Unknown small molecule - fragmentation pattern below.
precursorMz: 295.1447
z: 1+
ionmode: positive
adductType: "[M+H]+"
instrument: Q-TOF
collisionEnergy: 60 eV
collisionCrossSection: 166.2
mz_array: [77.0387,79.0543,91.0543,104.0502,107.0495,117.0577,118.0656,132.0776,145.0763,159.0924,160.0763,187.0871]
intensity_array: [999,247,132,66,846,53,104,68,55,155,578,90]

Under [M+H]+, neutral M equals 295.1447 - 1.0073 = 294.1374 Da.
formula_candidates=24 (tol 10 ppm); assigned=C18H18N2O2; error=+2.0 ppm; rdbe=11
MS2 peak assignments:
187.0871 C11H11N2O+, loss of C7H8O
160.0763 C10H10NO+, loss of C8H9NO
159.0924 C10H11N2+, loss of C8H8O2
118.0656 C8H8N+, loss of C10H11NO2
107.0495 C7H7O+, loss of C11H12N2O
104.0502 C7H6N+, loss of C11H13NO2
91.0543 C7H7+, loss of C11H12N2O2; benzyl/tropylium
79.0543 C6H7+, loss of C12H12N2O2
77.0387 C6H5+, loss of C12H14N2O2; phenyl
Explained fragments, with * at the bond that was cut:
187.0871 *Nc1ccc(C)c(-c2nc(C)co2)c1
118.0656 *CNc1ccc(C)c(*)c1
107.0495 *Cc1cccc(O)c1
79.0543 *c1cccc(*)c1
Our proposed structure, Cc1coc(-c2cc(NCc3cccc(O)c3)ccc2C)n1, matches the formula C18H18N2O2.
